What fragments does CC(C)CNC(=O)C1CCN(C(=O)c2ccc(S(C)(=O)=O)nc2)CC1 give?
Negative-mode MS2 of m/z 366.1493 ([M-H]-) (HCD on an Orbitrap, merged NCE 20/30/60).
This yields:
strong (>30%): 41.9981 [CNO-] 44.9978 78.9855 [CH3O2S-] 199.0180 [C7H7N2O3S-] 366.1508 [C17H24N3O4S-]
medium (5-30%): 63.9619 [O2S-] 156.0119 [C6H6NO2S-]
